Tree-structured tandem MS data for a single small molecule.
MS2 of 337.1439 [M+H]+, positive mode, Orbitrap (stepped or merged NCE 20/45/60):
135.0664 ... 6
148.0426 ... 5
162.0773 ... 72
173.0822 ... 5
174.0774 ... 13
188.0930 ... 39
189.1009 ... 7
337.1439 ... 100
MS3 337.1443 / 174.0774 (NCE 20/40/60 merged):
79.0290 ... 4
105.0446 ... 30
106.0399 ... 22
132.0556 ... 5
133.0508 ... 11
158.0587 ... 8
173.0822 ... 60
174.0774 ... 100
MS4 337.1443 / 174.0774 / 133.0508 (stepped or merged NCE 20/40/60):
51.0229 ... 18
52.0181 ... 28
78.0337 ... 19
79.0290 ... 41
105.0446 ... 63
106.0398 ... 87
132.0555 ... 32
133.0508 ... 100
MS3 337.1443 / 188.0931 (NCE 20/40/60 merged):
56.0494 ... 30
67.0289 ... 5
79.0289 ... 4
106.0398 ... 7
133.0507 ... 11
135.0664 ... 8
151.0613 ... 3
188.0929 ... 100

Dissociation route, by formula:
C14H21N6O2S+, minus C6H13NO2S gives C8H8N5+, minus C2H3N gives C6H5N4+
C14H21N6O2S+, minus C5H11NO2S gives C9H10N5+
{"formula": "C14H20N6O2S", "smiles": "c1nc2ncnc(N3CC(CN(C)S(=O)(=O)C4CC4)C3)c2n1C"}
